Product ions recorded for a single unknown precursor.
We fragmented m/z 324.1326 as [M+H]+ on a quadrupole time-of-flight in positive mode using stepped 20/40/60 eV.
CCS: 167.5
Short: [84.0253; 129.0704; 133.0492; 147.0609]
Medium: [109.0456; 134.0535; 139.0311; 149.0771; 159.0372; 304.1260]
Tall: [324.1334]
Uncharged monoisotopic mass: 323.1245. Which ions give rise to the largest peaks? 304.1260 C16H16F2N3O+, 159.0372 C6H5F2N2O+, 139.0311 C6H4FN2O+. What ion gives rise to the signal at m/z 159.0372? C6H5F2N2O+. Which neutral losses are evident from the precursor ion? FH (hydrogen fluoride) to 304.1260. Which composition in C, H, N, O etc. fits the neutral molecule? C16H16F3N3O. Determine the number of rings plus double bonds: 9. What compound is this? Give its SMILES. O=C(c1ccnn1CC(F)F)N1CCCC1c1cccc(F)c1.
